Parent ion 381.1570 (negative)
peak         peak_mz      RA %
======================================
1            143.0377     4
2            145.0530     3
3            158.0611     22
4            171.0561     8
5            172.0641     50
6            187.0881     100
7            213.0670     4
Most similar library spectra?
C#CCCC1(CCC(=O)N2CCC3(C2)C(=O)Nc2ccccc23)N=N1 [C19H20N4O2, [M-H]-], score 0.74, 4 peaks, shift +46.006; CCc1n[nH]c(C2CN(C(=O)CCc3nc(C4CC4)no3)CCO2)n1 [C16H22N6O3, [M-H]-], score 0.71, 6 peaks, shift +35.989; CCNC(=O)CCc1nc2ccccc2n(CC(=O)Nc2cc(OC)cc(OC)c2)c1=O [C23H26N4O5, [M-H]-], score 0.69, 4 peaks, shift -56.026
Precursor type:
[M+HCOO]-
Formula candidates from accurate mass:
C19H20N4O2 (+0.5 ppm), C12H25F4N2O2P (-0.5 ppm), C13H24F4O5 (+8.4 ppm); 44 CHNOPSFCl formulas within 10 ppm
Elemental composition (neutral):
C19H20N4O2
Predicted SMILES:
COc1cc(CNC(=O)NC(C)c2ccncc2)c2ccccc2n1
Q: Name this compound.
3-[(2-methoxyquinolin-4-yl)methyl]-1-[1-(pyridin-4-yl)ethyl]urea
Instrument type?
Bruker timsTOF Pro 2
CE:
40 eV
Collision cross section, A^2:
266.6
